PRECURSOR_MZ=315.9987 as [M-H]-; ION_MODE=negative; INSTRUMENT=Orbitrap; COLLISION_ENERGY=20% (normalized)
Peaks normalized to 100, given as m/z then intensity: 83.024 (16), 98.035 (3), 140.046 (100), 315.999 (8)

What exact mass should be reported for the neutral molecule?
317.0059
Formulas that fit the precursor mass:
C11H3F4N3O4 (0.0 ppm), C11H12ClN3O2S2 (+0.1 ppm), C12H7F3NO4P (-1.6 ppm); 37 CHNOPSFCl formulas within 5 ppm
Elemental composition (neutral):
C11H12ClN3O2S2
Identify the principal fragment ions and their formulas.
140.046 C5H6N3O2-; 83.024 C3H3N2O-
What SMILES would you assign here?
CC(=O)NC1=NN(C(C)=O)C(C)(c2ccc(Cl)s2)S1
